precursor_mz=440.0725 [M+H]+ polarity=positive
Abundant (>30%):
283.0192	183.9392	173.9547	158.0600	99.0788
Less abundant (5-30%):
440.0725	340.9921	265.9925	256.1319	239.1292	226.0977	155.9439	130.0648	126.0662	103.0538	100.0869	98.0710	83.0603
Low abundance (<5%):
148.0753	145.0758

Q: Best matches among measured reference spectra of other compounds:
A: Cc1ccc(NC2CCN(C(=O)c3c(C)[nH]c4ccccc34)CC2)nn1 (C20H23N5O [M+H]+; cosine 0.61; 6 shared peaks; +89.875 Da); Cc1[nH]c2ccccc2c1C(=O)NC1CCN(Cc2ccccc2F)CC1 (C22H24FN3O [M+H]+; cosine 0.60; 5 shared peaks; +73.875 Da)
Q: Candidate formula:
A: C20H18BrN5O2
Q: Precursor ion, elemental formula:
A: C20H19BrN5O2+
Q: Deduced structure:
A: c1(Br)cncc(C(=O)N(C)CCc2noc(-c3cc4cc(C)ccc4[nH]3)n2)c1
Q: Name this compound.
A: 5-BROMO-N-METHYL-N-{2-[5-(5-METHYL-1H-INDOL-2-YL)-1,2,4-OXADIAZOL-3-YL]ETHYL}PYRIDINE-3-CARBOXAMIDE
Q: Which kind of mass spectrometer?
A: Orbitrap ID-X
Q: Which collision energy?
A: NCE 20/30/60 merged
